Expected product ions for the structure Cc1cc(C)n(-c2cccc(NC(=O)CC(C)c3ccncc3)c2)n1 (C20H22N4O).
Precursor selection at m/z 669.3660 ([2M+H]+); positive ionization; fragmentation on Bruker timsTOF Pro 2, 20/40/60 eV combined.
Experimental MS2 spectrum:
120.081 2 C8H10N+
142.121 11
189.075 2
285.115 4 C18H13N4+
335.188 100 C20H23N4O+
